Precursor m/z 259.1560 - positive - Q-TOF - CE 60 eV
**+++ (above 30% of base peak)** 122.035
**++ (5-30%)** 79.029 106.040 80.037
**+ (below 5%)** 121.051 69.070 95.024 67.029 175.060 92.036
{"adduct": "[M+H]+", "formula": "C14H18N4O", "smiles": "o1nc(-c2ccncn2)nc1C1CC(C(C)(C)C)C1"}
